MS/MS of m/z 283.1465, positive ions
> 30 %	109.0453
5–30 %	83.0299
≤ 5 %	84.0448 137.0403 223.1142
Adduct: [M+H]+
Formula: C14H19FN2O3
Precursor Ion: C14H20FN2O3+
Fragments: 137.0403 C8H6FO+; 109.0453 C7H6F+; 84.0448 C4H6NO+; 83.0299 C5H4F+
Diagnostic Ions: 109.0453 = fluorobenzyl
Smiles: c1(F)cc(CNC(=O)NCC(C)C)c2c(c1)COCO2
Instrument: Bruker timsTOF Pro 2
Collision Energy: 60 eV
Ccs: 238.3
